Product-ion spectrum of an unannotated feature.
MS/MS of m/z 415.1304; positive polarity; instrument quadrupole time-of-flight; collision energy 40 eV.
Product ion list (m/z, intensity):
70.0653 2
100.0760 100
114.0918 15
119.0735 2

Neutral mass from [M+H]+: 415.1304 - 1.0073 = 414.1231 Da.
Within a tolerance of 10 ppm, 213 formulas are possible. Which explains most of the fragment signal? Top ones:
C25H14N6O +0.5 ppm, 100%
C12H22N4O12 -0.7 ppm, 100%
C19H21F3N2O3S +1.5 ppm, 100%
Both C19H21F3N2O3S and C25H14N6O account for the product ions equally. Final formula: C19H21F3N2O3S (+1.5 ppm, RDBE 9).
Observed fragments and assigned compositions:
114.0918 C6H12NO+, loss of C13H10F3NO2S
100.0760 C5H10NO+, loss of C14H12F3NO2S; methylene-morpholinium
Identified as O=S(=O)(c1ccc(C(F)(F)F)cc1)N(CCN1CCOCC1)c1ccccc1 (molecular formula C19H21F3N2O3S).
